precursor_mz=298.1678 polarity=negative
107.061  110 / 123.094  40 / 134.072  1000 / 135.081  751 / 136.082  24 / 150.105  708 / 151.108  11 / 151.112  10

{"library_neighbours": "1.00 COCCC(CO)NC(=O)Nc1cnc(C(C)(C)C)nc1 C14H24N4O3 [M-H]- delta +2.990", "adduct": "[M-H]-", "formula": "C16H21N5O", "fragments": "150.105 C8H12N3-, 134.072 C7H8N3-, 123.094 C7H11N2-, 107.061 C6H7N2-", "groups": "urea, pyridine, pyrimidine", "name": "1-(2-tert-butylpyrimidin-5-yl)-3-[(6-methylpyridin-2-yl)methyl]urea", "smiles": "Cc1cccc(CNC(=O)Nc2cnc(C(C)(C)C)nc2)n1", "instrument": "Bruker timsTOF Pro 2", "collision_energy": "60 eV", "ccs": "185.6"}
